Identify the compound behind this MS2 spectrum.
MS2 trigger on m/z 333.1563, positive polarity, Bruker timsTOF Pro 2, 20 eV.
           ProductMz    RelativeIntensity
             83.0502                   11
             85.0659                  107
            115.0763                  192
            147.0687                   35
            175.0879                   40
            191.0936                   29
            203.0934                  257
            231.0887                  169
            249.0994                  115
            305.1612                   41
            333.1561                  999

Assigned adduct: [M+H]+. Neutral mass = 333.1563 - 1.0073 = 332.1490 Da.
Formula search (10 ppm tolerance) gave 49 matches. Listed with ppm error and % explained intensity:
C16H20N4O4 +1.7 ppm, 100%
C14H25N2O5P -3.3 ppm, 100%
C15H25ClN2O4 -3.8 ppm, 100%
Rather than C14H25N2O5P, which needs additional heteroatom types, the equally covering C16H20N4O4 is selected (+1.7 ppm, RDBE 9).
Fragment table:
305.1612 C15H21N4O3+, loss of carbon monoxide (CO)
249.0994 C11H13N4O3+, loss of C5H8O
231.0887 C11H11N4O2+, loss of C5H10O2
203.0934 C10H11N4O+, loss of C6H10O3
147.0687 C7H7N4+, loss of C9H14O4
115.0763 C6H11O2+, loss of C10H10N4O2
85.0659 C5H9O+, loss of C11H12N4O3
Q: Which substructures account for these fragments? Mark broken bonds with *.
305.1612 *CCC(*)COCC(=O)Nc1cn(-c2cccc(OC)c2)nn1
249.0994 *OCC(=O)Nc1cn(-c2cccc(OC)c2)nn1
231.0887 *CC(=O)Nc1cn(-c2cccc(OC)c2)nn1
203.0934 *CC(=O)Nc1cn(-c2cccc(*)c2)nn1
Pretty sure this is COc1cccc(-n2cc(NC(=O)COCC3CCCO3)nn2)c1 - formula checks out as C16H20N4O4.
